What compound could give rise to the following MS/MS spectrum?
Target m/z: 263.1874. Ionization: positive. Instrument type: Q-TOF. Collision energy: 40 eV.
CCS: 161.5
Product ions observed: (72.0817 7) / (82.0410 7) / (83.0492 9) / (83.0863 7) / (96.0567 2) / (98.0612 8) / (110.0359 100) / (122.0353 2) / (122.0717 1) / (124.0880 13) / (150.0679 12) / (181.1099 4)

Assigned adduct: [M+H]+. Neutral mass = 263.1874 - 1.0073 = 262.1801 Da.
Mass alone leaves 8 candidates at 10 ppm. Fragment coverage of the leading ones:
C11H23FN4O2 -1.5 ppm, 18%
C14H22N4O +2.9 ppm, 100%
C12H27N2O2P -3.4 ppm, 32%
C7H19FN10 +8.8 ppm, 29%
best_formula=C14H22N4O ppm_error=+2.9 rdbe=6
Observed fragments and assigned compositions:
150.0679 C7H8N3O+, loss of C7H15N
124.0880 C6H10N3+, loss of C8H13NO
110.0359 C4H4N3O+, loss of C10H19N
98.0612 C5H8NO+, loss of C9H15N3
83.0863 C6H11+, loss of C8H12N4O
83.0492 C5H7O+, loss of C9H16N4
82.0410 C3H4N3+, loss of C11H19NO
Fragment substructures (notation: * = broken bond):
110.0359 *C(=O)Nc1ccnn1*
98.0612 *C(=O)N(C)CC=C
83.0863 *C1CCCCC1
82.0410 *Nc1ccnn1*
Confirmed: C=CCN(C)C(=O)Nc1ccnn1C1CCCCC1 (C14H22N4O).
